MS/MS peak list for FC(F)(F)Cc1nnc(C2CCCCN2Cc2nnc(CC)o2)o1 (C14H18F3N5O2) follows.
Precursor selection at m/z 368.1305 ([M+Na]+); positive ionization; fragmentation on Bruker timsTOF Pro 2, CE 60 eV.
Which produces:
84.079=9;
96.081=100;
139.086=5
